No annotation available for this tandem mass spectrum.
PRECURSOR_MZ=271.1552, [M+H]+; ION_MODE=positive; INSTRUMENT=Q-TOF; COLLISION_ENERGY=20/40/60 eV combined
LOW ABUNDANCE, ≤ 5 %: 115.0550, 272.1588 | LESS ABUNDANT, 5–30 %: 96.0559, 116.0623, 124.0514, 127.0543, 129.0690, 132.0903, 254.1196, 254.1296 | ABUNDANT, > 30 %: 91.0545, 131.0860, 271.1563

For [M+H]+ the neutral molecule weighs 271.1552 - 1.0073 = 270.1479.
Searched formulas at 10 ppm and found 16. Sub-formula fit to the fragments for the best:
C15H18N4O -0.5 ppm, 95%
C12H19FN4O2 -4.7 ppm, 90%
C8H15FN10 +5.2 ppm, 86%
C13H23N2O2P -6.6 ppm, 90%
C15H23FOS +9.5 ppm, 74%
The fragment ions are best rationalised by C15H18N4O (delta -0.5 ppm, RDBE 9).
Fragment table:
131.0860 C10H11+, loss of C5H8N4O
124.0514 C5H6N3O+, loss of C10H13N
116.0623 C9H8+, loss of C6H11N4O
96.0559 C4H6N3+, loss of C11H13NO
91.0545 C7H7+, loss of C8H12N4O; benzyl/tropylium
Substructures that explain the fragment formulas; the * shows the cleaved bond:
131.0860 *C(c1ccccc1)C1CC1
124.0514 *C(=O)CCc1nnc[nH]1
96.0559 *CCc1nnc[nH]1
91.0545 *C(*)c1ccccc1
ID: O=C(CCc1nnc[nH]1)NC(c1ccccc1)C1CC1  FORMULA: C15H18N4O
